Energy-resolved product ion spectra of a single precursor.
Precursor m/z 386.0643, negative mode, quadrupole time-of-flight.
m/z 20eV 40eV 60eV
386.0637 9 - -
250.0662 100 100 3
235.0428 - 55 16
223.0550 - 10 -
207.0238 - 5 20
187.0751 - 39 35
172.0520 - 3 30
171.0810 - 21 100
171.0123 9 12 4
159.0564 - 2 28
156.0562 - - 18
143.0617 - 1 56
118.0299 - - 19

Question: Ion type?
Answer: [M-H]-
Question: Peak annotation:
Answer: 156.0562 C9H6N3-, 118.0299 C7H4NO-
Question: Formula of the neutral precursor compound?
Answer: C18H17N3O3S2
Question: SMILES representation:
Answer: Cn1cc(NC(=O)c2ccccc2Sc2ccc(S(C)(=O)=O)cc2)cn1
Question: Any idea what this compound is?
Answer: 2-[(4-methanesulfonylphenyl)sulfanyl]-N-(1-methyl-1H-pyrazol-4-yl)benzamide
